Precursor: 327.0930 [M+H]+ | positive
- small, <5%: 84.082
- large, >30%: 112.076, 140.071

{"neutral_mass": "326.0856", "formula": "C15H19ClN2O2S", "diagnostic_ions": "84.082 = tetrahydropyridinium (piperidine type)", "smiles": "C(=O)(CN1CCCCC1=O)NCCSc1ccc(Cl)cc1", "name": "N-{2-[(4-chlorophenyl)sulfanyl]ethyl}-2-(2-oxopiperidin-1-yl)acetamide", "instrument": "Bruker timsTOF Pro 2", "collision_energy": "20 eV", "ccs": "249.1"}
